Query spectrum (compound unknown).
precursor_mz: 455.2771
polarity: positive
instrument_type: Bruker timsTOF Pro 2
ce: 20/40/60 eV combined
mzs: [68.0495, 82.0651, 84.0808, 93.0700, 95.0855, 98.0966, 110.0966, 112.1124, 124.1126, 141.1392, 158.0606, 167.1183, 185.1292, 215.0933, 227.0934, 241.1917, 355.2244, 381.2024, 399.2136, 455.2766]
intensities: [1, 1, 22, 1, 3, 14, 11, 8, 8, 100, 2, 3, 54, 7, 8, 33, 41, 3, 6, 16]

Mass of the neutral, [M+H]+ basis: 455.2771 - 1.0073 = 454.2698 Da
90 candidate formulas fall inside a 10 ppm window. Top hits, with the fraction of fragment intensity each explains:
C24H34N6O3 +1.3 ppm, 99%
C20H39FN2O8 +1.7 ppm, 95%
C24H42N2O2S2 +2.3 ppm, 99%
C18H35N10O2P +3.6 ppm, 98%
Candidate C24H34N6O3 preferred (+1.3 ppm, RDBE 11); candidates such as C24H42N2O2S2 achieve the same coverage only with more heteroatom kinds.
Sub-formulas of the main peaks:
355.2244 C19H27N6O+, loss of C5H8O2 (Boc group as isobutene + CO2)
241.1917 C13H25N2O2+, loss of C11H10N4O
185.1292 C9H17N2O2+, loss of C15H18N4O
141.1392 C8H17N2+, loss of C16H18N4O3
84.0808 C5H10N+, loss of C19H25N5O3; tetrahydropyridinium (piperidine type)
The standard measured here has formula C24H34N6O3 and structure Cc1ccc2c(c1)c(=O)n(C)c1nnc(CN3CCCCC3C(C)NC(=O)OC(C)(C)C)n21.
